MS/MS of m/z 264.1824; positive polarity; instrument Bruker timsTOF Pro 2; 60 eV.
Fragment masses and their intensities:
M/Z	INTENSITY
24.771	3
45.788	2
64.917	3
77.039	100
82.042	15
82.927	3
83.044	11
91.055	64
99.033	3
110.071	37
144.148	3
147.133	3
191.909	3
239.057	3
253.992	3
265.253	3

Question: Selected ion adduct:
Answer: [M+H]+
Question: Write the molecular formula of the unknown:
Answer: C13H21N5O
Question: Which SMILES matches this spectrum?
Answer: CCn1ncc(CNC(=O)C2CC3CC(N)C3C2)n1
